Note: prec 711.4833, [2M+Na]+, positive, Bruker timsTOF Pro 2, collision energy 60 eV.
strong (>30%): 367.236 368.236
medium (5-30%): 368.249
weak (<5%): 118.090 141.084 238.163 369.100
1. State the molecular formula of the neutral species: C21H32N2O2
2. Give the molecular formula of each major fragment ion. 367.236 C21H32N2NaO2+
